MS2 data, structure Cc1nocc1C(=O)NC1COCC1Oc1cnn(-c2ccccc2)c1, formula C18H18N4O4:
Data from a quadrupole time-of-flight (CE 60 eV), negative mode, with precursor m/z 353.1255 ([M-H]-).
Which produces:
strong (>30%): 77.0408 [C6H5-]
medium (5-30%): 132.0459 104.0517 167.0610 [C11H7N2-]
weak (<5%): 92.0502 98.0253 [C4H4NO2-] 116.0502 131.0406 142.0397 131.0383
CCS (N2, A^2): 179.8
